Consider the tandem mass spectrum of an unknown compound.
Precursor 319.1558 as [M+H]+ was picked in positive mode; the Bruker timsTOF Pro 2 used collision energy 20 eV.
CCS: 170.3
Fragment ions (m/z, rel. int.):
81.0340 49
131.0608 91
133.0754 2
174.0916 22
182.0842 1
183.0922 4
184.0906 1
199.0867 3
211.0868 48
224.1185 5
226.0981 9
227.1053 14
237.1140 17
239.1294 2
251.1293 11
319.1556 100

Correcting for [M+H]+, the parent compound comes out at 319.1558 - 1.0073 = 318.1485 Da.
39 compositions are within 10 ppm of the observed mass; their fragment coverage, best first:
C19H18N4O +1.5 ppm, 99%
C9H16F2N10O +2.7 ppm, 99%
C17H23N2O2P -3.7 ppm, 95%
C16H19FN4O2 -2.1 ppm, 90%
Candidate C19H18N4O preferred (+1.5 ppm, RDBE 13); candidates such as C9H16F2N10O achieve the same coverage only with more heteroatom kinds.
Explained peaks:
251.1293 C15H15N4+, loss of C4H4O
237.1140 C14H13N4+, loss of C5H6O
227.1053 C13H13N3O+, loss of C6H6N
226.0981 C13H12N3O+, loss of C6H7N
224.1185 C14H14N3+, loss of C5H5NO
211.0868 C13H11N2O+, loss of C6H8N2
183.0922 C12H11N2+, loss of C7H8N2O
131.0608 C8H7N2+, loss of C11H12N2O
81.0340 C5H5O+, loss of C14H14N4
Cleavage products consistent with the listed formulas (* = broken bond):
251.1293 *CN(Cc1cccnc1)Cc1cn2ccccc2n1
237.1140 *N(Cc1cccnc1)Cc1cn2ccccc2n1
227.1053 *N(Cc1cn2ccccc2n1)Cc1ccco1
226.0981 *N(Cc1cn2ccccc2n1)Cc1ccco1
Compound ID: [(furan-2-yl)methyl]({imidazo[1,2-a]pyridin-2-yl}methyl)[(pyridin-3-yl)methyl]amine; molecular formula C19H18N4O; SMILES c1cncc(CN(Cc2cn3ccccc3n2)Cc2ccco2)c1
